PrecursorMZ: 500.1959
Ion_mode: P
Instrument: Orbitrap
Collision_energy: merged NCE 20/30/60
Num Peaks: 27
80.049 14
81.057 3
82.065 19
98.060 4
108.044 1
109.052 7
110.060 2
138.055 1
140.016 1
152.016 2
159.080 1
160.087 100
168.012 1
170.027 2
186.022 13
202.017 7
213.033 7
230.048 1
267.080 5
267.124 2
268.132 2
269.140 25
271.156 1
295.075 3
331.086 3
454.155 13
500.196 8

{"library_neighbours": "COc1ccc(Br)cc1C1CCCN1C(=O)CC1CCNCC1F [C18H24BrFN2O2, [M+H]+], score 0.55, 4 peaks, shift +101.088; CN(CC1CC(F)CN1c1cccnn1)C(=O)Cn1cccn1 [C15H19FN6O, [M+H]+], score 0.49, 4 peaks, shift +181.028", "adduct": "[M+H]+", "formula": "C24H29N5O5S", "precursor_ion": "C24H30N5O5S+", "fragments": "454.155 C22H24N5O4S+; 269.140 C15H17N4O+; 160.087 C9H10N3+; 82.065 C5H8N+; 80.049 C5H6N+", "class": "Organoheterocyclic compounds / Benzimidazoles", "smiles": "c1(C(=O)OCC)c(C)[nH]c(C)c1S(=O)(=O)N1CCC(C(=O)N2CCn3c2nc2ccccc23)CC1"}
